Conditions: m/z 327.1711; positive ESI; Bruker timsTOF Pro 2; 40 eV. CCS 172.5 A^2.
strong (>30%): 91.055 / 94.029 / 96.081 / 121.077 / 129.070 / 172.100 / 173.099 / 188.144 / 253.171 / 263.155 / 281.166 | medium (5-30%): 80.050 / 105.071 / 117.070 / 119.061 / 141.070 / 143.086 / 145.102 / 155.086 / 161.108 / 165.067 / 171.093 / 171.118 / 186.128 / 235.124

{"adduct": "[M+H]+", "formula": "C19H22N2O3", "smiles": "O=C(O)c1cccc(N2CCCC(CO)(Cc3ccccc3)C2)n1"}
